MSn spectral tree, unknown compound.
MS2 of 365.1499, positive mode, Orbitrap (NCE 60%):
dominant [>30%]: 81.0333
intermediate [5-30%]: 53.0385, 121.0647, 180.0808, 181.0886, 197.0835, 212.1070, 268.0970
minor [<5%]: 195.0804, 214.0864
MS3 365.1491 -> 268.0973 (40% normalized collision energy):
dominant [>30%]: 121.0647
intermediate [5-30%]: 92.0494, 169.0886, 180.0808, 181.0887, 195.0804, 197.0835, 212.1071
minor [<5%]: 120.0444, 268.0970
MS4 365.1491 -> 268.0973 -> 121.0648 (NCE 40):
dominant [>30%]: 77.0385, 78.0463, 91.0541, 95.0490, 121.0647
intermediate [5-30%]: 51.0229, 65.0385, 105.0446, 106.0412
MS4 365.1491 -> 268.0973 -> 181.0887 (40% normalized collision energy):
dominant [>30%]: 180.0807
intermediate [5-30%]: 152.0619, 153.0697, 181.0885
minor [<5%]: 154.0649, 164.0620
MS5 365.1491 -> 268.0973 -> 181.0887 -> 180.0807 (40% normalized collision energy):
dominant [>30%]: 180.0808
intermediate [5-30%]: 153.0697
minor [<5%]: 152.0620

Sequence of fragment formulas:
C21H21N2O4+ -(C5H7NO)-> C16H14NO3+ -(C8H5NO2)-> C8H9O+
C21H21N2O4+ -(C5H7NO)-> C16H14NO3+ -(C3H3O3)-> C13H11N+ -(H)-> C13H10N+
Adduct: [M+H]+
Formula: C21H20N2O4
Smiles: COc1ccc(CC(=O)Nc2cccc(C(=O)NCc3ccco3)c2)cc1
